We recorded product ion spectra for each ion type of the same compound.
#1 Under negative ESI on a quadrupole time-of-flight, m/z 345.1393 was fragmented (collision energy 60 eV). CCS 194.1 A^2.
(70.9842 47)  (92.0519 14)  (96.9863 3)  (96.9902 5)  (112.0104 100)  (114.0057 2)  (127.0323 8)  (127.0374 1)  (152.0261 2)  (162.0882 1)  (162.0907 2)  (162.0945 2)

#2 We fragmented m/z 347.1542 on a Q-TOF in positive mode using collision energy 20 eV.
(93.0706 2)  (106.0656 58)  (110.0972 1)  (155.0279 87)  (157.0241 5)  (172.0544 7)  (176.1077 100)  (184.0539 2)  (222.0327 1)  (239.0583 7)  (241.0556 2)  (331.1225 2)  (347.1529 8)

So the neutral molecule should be 346.1466 from 345.1393 as [M-H]-; 346.1469 from 347.1542 as [M+H]+.
Formula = C17H22N4O2S
Fragments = from the [M+H]+ precursor, 176.1077 C11H14NO+; 172.0544 C6H10N3OS+; 155.0279 C6H7N2OS+; 106.0656 C7H8N+
Smiles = CCCC(=O)Nc1ccc(CNC(=O)c2c(C)nsc2NC)cc1
Name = N-[(4-butanamidophenyl)methyl]-3-methyl-5-(methylamino)-1,2-thiazole-4-carboxamide
